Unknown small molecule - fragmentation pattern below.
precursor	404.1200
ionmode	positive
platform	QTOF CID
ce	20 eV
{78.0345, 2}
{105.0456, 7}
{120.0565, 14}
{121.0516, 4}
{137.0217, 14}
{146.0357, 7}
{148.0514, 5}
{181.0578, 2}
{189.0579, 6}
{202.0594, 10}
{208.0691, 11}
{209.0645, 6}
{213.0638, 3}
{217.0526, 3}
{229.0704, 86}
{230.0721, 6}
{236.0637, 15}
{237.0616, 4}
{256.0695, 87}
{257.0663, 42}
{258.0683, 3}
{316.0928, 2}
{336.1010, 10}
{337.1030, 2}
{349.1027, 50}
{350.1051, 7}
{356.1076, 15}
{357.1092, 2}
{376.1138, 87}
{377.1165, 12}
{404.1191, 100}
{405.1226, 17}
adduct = [M+H]+
formula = C16H12F3N9O
groups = aniline nitrogen; pyridine; pyrrolidine; trifluoromethyl
smiles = FC(F)(F)C1(c2nc(-c3ccccn3)no2)CCN(c2nccn3nnnc23)C1
